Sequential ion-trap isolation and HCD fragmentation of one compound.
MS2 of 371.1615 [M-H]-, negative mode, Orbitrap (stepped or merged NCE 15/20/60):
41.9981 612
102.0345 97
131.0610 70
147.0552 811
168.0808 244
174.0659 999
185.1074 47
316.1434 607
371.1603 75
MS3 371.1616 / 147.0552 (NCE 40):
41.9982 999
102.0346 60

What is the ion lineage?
C21H19N6O-, minus C15H14NO gives C6H5N5-
Formula	C21H20N6O
Smiles	c12c([nH]c3ccccc13)C(NC(=O)C(c1ccccc1)n1cnnn1)CCC2
